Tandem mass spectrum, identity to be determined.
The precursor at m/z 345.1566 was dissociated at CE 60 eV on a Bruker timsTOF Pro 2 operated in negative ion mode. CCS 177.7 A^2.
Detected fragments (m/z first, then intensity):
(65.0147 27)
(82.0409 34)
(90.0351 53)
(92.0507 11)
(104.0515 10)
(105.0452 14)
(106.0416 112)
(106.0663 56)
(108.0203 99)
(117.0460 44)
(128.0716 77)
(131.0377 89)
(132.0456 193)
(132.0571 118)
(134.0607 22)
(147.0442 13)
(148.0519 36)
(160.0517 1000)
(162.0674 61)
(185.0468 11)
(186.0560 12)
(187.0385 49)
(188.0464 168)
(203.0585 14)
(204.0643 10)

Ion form [M-H]-; neutral M computed as 345.1566 + 1.0073 = 346.1639.
54 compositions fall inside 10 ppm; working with C17H22N4O4 (-0.7 ppm; RDBE 9).
With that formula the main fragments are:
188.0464 C9H6N3O2-, loss of C8H15NO2
162.0674 C8H8N3O-, loss of C9H13NO3
160.0517 C8H6N3O-, loss of C9H15NO3
132.0571 C7H6N3-, loss of C10H15NO4
132.0456 C8H6NO-, loss of C9H15N3O3
128.0716 C6H10NO2-, loss of C11H11N3O2
106.0663 C7H8N-, loss of C10H13N3O4
106.0416 C5H4N3-, loss of C12H17NO4
90.0351 C6H4N-, loss of C11H17N3O4
Candidate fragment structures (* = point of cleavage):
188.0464 *C(=O)Cc1c(C)[nH]c2ccnn2c1=O
162.0674 *Cc1c(C)[nH]c2ccnn2c1=O
160.0517 *Cc1c(C)[nH]c2ccnn2c1=O
128.0716 *NC1(C(=O)O*)CCCC1
The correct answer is ethyl 1-(2-{5-methyl-7-oxo-4H,7H-pyrazolo[1,5-a]pyrimidin-6-yl}acetamido)cyclopentane-1-carboxylate, C17H22N4O4, SMILES CCOC(=O)C1(NC(=O)Cc2c(C)[nH]c3ccnn3c2=O)CCCC1.
Isomers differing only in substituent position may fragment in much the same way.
